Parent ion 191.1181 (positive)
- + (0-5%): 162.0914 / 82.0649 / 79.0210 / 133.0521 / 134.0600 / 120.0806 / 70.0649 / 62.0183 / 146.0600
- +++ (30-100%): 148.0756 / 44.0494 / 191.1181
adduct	[M+H]+
formula	C11H14N2O
fragments	162.0914 C10H12NO+; 148.0756 C9H10NO+; 82.0649 C5H8N+; 44.0494 C2H6N+
rdbe	6
class	Lupin alkaloids / Cytisine and derivatives
smiles	O=c1cccc2n1CC1CNCC2C1
name	Cytisine
main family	Fabaceae
instrument	Orbitrap ID-X
collision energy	NCE 45%
